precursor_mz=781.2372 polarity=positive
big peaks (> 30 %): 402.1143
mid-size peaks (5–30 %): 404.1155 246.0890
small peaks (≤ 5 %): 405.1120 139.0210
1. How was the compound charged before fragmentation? [2M+Na]+
2. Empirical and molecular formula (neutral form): C22H21NO3S
3. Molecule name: N-{[1,1'-biphenyl]-2-yl}-3-(4-methylbenzenesulfonyl)propanamide
4. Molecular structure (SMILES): Cc1ccc(S(=O)(=O)CCC(=O)Nc2ccccc2-c2ccccc2)cc1
5. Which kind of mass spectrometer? Bruker timsTOF Pro 2
6. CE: 60 eV
7. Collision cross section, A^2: 277.0
